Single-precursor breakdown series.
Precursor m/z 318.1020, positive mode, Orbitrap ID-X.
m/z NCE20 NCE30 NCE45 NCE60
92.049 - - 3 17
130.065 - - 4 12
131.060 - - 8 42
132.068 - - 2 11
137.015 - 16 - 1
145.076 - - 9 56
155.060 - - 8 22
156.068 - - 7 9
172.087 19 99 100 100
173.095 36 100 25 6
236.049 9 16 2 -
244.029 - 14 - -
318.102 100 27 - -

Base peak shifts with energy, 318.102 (C14H16N5O2S+) first, then 172.087 (C10H10N3+) at the top of the ramp.
Ion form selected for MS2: [M+H]+. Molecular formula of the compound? C14H15N5O2S. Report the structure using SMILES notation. Cc1cc(NS(=O)(=O)c2cnn(C)c2)n(-c2ccccc2)n1.
